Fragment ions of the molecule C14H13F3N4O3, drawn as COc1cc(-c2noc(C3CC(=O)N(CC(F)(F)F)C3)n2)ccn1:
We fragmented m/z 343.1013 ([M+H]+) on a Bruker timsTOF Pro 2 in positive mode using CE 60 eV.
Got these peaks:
91.0304[8]
103.0299[9]
108.0327[10]
109.0530[6]
112.0376[5]
118.0414[9]
119.0247[46]
135.0563[27]
136.0312[17]
146.0416[6]
150.0671[6]
151.0511[100]
Ion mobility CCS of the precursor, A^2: 172.8
